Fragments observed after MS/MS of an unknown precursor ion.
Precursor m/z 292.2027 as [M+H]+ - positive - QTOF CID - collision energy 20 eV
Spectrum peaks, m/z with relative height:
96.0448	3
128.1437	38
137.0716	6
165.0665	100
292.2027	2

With [M+H]+ as the ion type, we get M = 292.2027 - 1.0073 = 291.1954.
Formula: C16H25N3O2, +2.6 ppm, RDBE 6 (one of 9 candidates at 10 ppm).
Interpreting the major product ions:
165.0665 C8H9N2O2+, loss of C8H17N
137.0716 C7H9N2O+, loss of C9H17NO
128.1437 C8H18N+, loss of C8H8N2O2
96.0448 C5H6NO+, loss of C11H20N2O
Fragment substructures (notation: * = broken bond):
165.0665 *C(=O)Cc1c(C)nc(C)[nH]c1=O
137.0716 *Cc1c(C)nc(C)[nH]c1=O
128.1437 *N(C)CC1CCCCC1
All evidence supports C16H25N3O2 with the connectivity Cc1nc(C)c(CC(=O)N(C)CC2CCCCC2)c(=O)[nH]1.
